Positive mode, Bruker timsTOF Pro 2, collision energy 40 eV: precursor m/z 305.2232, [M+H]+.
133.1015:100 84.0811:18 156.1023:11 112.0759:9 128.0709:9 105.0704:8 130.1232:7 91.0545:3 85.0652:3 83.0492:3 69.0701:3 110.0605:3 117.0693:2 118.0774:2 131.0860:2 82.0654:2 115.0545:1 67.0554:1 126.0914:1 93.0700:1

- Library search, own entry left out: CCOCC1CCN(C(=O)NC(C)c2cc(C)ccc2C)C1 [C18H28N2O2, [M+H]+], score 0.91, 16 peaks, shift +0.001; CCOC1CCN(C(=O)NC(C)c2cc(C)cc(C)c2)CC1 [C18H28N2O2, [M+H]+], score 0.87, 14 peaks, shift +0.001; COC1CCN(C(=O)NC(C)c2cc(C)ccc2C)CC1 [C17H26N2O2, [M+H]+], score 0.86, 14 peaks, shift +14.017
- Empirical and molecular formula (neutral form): C18H28N2O2
- Structurally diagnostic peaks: 91.0545 = benzyl/tropylium
- Structural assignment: CCOCC1CCN(C(=O)NCc2c(C)cc(C)cc2C)C1
